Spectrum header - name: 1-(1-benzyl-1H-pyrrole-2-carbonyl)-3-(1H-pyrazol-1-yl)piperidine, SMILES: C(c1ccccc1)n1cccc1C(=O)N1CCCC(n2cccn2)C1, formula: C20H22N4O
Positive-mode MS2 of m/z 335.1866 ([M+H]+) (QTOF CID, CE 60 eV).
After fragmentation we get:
184.076 [9.5] [C12H10NO+] | 183.069 [10.4] [C10H7N4+] | 167.074 [13.0] [C12H9N+] |
166.066 [6.1] [C12H8N+] | 156.082 [3.4] [C11H10N+] | 129.070 [4.8] |
128.063 [2.7] | 91.055 [100.0] [C7H7+]
